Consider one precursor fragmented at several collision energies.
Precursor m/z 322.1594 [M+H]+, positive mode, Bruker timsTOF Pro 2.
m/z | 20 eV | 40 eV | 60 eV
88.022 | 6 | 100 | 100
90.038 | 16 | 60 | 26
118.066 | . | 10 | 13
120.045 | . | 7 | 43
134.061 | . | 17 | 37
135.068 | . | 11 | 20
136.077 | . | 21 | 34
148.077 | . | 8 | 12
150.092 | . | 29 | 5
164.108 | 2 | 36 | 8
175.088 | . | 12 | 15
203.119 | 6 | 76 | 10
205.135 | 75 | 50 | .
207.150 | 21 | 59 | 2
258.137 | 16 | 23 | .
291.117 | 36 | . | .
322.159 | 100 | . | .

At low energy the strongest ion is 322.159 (C16H24N3O2S+), but at high energy 88.022 (C3H6NS+) outgrows it.
Question: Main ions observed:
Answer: 291.117 C15H19N2O2S+; 258.137 C15H18N2O2+; 207.150 C12H19N2O+; 205.135 C12H17N2O+; 203.119 C12H15N2O+; 175.088 C10H11N2O+; 164.108 C10H14NO+; 150.092 C9H12NO+
Question: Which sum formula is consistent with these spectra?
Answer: C16H23N3O2S
Question: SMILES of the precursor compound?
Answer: CCOc1ccccc1N1CCN(C(=O)C2CSCN2)CC1
